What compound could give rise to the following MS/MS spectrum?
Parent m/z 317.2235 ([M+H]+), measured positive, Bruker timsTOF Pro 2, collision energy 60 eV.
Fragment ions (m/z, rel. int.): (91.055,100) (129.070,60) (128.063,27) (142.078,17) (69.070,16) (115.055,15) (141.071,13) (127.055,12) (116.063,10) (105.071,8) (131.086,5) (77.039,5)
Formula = C19H28N2O2
Smiles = C1CCC1CN(C)C(=O)NCC1(c2ccccc2)CCOCC1
